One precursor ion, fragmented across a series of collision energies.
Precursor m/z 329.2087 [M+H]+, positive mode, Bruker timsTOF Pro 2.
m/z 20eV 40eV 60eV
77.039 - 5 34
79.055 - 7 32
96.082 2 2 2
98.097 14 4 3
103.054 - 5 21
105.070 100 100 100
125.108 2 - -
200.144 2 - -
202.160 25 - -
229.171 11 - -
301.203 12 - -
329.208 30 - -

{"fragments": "229.171 C15H21N2+, 202.160 C14H20N+, 105.070 C8H9+, 103.054 C8H7+, 98.097 C6H12N+, 79.055 C6H7+, 77.039 C6H5+", "formula": "C17H24N6O", "smiles": "Cc1ccc(CN2CCC(CNC(=O)Cn3cnnn3)CC2)cc1"}
